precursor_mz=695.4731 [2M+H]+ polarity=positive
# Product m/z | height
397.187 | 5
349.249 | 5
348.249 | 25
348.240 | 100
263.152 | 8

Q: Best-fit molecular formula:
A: C18H29N5O2
Q: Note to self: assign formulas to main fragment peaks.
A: 348.240 C18H30N5O2+; 263.152 C13H19N4O2+
Q: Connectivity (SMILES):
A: CC(C)CN1CC(C(=O)N2CCC(Cc3nncn3C)CC2)CC1=O
Q: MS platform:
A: Bruker timsTOF Pro 2
Q: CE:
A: 40 eV
Q: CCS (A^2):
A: 250.1
